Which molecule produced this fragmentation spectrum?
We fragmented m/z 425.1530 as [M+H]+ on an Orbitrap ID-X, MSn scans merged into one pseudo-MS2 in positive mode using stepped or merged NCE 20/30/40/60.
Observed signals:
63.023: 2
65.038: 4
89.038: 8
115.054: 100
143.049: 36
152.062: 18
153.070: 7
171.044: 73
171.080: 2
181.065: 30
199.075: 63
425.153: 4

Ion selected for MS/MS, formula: C23H25N2O4S+
m/z 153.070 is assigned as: C12H9+
Formula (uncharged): C23H24N2O4S
How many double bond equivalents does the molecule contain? 13
Which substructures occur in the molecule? amide, aniline nitrogen, sulfonamide, benzene ring
Which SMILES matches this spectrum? CCOc1ccc2ccccc2c1C(=O)Nc1ccc(N2CCCCS2(=O)=O)cc1
